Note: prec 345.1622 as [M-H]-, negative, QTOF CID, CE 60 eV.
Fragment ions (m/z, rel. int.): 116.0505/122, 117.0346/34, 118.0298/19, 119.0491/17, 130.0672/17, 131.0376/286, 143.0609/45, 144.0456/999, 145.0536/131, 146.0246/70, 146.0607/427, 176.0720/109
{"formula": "C19H23FN2O3", "groups": "amide; alcohol; methoxy; benzene ring; pyridine; aryl fluoride", "smiles": "COC(C)(C(=O)NCC(CO)Cc1cccnc1)c1ccccc1F"}
